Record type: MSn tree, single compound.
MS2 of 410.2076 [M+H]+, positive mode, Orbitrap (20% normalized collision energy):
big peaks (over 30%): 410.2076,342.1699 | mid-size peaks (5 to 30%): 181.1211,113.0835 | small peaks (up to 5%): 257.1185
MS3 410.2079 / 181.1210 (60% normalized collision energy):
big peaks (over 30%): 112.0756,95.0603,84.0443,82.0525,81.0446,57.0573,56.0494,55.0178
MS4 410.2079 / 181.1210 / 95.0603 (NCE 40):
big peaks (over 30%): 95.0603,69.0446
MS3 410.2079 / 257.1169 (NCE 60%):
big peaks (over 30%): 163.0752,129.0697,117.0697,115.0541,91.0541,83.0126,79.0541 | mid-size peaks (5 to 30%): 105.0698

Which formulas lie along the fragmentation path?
C23H28N3O4+, minus C14H13O3 gives C9H15N3O+, minus C4H8NO gives C5H7N2+
C23H28N3O4+, minus C7H11N3O gives C16H17O3+
- Neutral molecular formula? C23H27N3O4
- SMILES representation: Cc1c(OC(C)C(=O)NCCCn2ccnc2)ccc2c3c(c(=O)oc12)CCCC3
- Library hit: N-[3-(1H-imidazol-1-yl)propyl]-2-[(4-methyl-6-oxo-7,8,9,10-tetrahydro-6H-benzo[c]chromen-3-yl)oxy]propanamide
